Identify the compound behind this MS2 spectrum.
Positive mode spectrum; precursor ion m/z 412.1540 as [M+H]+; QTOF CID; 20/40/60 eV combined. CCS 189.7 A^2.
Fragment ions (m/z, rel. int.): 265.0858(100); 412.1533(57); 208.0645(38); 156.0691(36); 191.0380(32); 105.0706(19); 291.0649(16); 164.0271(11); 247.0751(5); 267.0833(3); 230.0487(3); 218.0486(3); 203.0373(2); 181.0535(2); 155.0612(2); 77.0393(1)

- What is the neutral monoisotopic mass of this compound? 411.1462
- Parent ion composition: C21H23ClN5O2+
- m/z 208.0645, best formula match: C10H11ClN3+
- Deduce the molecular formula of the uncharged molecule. C21H22ClN5O2
- Total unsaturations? 13
- Detected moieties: amide; urea; benzene ring; imidazole; aryl chloride
- Structure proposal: Cc1ccc(CNC(=O)NCC(=O)NCc2c(Cl)cccc2-n2ccnc2)cc1
